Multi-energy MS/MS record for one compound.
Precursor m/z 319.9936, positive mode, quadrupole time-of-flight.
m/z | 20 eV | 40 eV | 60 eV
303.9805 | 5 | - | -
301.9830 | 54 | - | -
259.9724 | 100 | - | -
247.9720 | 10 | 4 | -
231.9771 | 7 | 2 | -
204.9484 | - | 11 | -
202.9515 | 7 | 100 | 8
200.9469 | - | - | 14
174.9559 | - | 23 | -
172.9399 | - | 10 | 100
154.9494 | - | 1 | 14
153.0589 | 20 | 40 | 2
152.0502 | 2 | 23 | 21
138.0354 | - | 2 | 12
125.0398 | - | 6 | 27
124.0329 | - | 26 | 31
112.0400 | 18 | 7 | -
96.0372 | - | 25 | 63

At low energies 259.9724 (C9H8BrFNO2+) dominates the spectrum; 172.9399 (C6H3BrF+) does so at high energies.
1. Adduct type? [M+H]+
2. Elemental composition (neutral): C11H11BrFNO4
3. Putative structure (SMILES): O=C(O)CCNC(=O)COc1ccc(F)cc1Br
4. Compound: 3-[2-(2-bromo-4-fluorophenoxy)acetamido]propanoic acid
